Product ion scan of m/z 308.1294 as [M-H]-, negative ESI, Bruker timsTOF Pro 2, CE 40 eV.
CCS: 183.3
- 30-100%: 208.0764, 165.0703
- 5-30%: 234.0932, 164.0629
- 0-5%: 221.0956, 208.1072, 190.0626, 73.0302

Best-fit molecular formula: C19H19NO3
Which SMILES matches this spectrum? c12ccccc1-c1ccc(C(=O)NC(C)C(C)C(=O)O)cc1C2
